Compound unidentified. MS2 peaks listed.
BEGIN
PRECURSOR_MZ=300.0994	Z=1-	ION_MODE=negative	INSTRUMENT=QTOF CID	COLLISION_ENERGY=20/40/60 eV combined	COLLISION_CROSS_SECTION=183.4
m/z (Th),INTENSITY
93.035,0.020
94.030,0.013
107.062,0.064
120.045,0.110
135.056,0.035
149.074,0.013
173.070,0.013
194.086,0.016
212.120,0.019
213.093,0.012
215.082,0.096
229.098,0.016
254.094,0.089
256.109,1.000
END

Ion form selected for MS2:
[M-H]-
Which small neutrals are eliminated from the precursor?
CO2 (carbon dioxide) to 256.109
Which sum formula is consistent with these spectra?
C15H15N3O4
Compound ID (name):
5-[6-(methylamino)pyridine-3-carbonyl]-4H,5H,6H,7H-furo[3,2-c]pyridine-4-carboxylic acid
What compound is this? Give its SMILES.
CNc1ccc(C(=O)N2CCc3occc3C2C(=O)O)cn1
